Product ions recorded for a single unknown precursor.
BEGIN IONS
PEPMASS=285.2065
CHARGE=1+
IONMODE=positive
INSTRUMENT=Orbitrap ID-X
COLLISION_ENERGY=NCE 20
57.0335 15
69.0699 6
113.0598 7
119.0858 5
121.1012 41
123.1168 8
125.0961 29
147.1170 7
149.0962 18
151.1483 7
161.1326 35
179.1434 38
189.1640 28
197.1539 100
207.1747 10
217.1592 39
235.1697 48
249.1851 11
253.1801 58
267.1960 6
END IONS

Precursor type [M+H]+; M(neutral) = 285.2065 - 1.0073 = 284.1992 Da.
Exam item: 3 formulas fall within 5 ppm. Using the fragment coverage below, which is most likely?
C16H28O4 +1.6 ppm, 63%
C7H22F2N10 -1.7 ppm, 18%
C17H24N4 -3.1 ppm, 27%
m/z 197.1539 -> C12H21O2+ (from C16H28O4); no match within C17H24N4.
On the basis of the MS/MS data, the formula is C16H28O4 (+1.6 ppm; 3 rings and double bonds).
Product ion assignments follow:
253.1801 C15H25O3+, loss of CH4O
235.1697 C15H23O2+, loss of CH6O2
217.1592 C15H21O+, loss of CH8O3
197.1539 C12H21O2+, loss of C4H8O2
179.1434 C12H19O+, loss of C4H10O3
161.1326 C12H17+, loss of C4H12O4
121.1012 C9H13+, loss of C7H16O4
Matched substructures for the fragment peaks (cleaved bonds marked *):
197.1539 *C1CCC2OC1(*)OC2CCCCCC
Class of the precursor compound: Organoheterocyclic compounds > Oxepanes
With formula C16H28O4, the structure that explains the spectrum is CCCCCCC1OC23OC1CCC2CCC(O)C3O.
Why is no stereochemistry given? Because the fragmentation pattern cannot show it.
